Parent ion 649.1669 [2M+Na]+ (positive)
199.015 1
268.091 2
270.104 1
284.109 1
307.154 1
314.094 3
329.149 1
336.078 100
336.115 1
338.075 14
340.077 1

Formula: C15H17ClFNO3
Instrument: Bruker timsTOF Pro 2
Collision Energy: 20/40/60 eV combined
Ccs: 236.1
